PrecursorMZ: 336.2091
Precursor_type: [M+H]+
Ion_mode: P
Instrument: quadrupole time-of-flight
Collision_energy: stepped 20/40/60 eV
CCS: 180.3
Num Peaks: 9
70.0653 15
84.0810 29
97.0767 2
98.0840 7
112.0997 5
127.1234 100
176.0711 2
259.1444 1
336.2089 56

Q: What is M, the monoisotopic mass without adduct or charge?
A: 335.2009
Q: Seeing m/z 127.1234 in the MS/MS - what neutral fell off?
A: C11H12FNO2
Q: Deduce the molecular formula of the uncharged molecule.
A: C18H26FN3O2
Q: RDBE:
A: 7
Q: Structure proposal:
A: CC(C(=O)N1CCOC(c2cccc(F)c2)C1)N1CCN(C)CC1
Q: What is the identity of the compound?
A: 1-[2-(3-fluorophenyl)morpholin-4-yl]-2-(4-methylpiperazin-1-yl)propan-1-one
